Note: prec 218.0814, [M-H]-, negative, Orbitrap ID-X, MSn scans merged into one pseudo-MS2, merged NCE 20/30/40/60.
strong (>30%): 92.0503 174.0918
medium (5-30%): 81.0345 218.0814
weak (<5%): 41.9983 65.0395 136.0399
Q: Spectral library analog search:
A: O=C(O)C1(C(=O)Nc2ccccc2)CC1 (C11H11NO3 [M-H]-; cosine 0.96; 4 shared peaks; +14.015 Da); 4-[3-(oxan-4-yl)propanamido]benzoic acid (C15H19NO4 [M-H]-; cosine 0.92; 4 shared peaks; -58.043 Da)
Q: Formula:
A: C12H13NO3
Q: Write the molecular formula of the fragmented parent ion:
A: C12H12NO3-
Q: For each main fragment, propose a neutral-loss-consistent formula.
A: 174.0918 C11H12NO-, 92.0503 C6H6N-, 81.0345 C5H5O-
Q: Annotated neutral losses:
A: CO2 (carbon dioxide) to 174.0918
Q: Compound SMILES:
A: CC1CC1C(=O)Nc1ccc(C(=O)O)cc1
